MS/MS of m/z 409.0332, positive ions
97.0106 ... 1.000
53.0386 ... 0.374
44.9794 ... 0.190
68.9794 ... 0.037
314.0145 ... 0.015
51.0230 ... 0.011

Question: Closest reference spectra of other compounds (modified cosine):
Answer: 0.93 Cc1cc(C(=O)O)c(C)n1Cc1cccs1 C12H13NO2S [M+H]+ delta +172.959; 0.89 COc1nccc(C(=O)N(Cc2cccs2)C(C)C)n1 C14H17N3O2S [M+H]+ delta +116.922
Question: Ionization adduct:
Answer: [M+H]+
Question: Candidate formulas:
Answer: C17H11ClF2N4O2S (0.0 ppm), C18H9N4O6P (-0.1 ppm), C16H10ClFN4O6 (-3.3 ppm); 141 CHNOPSFCl formulas within 5 ppm
Question: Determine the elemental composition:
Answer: C17H11ClF2N4O2S
Question: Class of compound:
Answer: Pyrazolo1,5-apyrimidines
Question: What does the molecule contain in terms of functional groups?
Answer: amide, furan, thiophene, pyrazole, pyrimidine
Question: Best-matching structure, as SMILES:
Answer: O=C(NCc1cccs1)c1cc2nc(-c3ccco3)cc(C(F)(F)Cl)n2n1
Question: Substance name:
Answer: Anguizole
Question: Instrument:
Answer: Orbitrap ID-X, MSn scans merged into one pseudo-MS2
Question: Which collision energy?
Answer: NCE 15/20/40/60 merged
